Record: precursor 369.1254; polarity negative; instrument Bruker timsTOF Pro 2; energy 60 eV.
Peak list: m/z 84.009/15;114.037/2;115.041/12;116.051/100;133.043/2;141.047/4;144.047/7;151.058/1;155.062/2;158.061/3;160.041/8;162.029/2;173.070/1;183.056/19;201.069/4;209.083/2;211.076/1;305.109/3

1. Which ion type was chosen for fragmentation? [M+HCOO]-
2. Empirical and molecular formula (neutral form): C19H17FN2O2
3. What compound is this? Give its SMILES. N#CCc1cccc(C(=O)N2CC(O)CC2c2cccc(F)c2)c1
